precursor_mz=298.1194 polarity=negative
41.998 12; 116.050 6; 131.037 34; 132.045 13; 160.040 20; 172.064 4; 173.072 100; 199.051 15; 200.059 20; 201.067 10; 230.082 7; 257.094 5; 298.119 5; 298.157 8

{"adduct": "[M-H]-", "candidate_formulas": "C14H19F2N3S (-0.3 ppm), C16H17N3O3 (-1.1 ppm), C9H14FN9O2 (+4.1 ppm), C16H20ClF2N (+4.8 ppm), C13H18FN3O4 (-4.9 ppm); 17 CHNOPSFCl formulas within 5 ppm", "formula": "C16H17N3O3", "fragments": "200.059 C11H8N2O2-; 173.072 C10H9N2O-; 160.040 C9H6NO2-", "groups": "amide, lactam, benzene ring", "smiles": "C(=O)(Nc1c(C)noc1-c1ccccc1)C1CCNC(=O)C1", "instrument": "Orbitrap ID-X", "collision_energy": "NCE 30"}
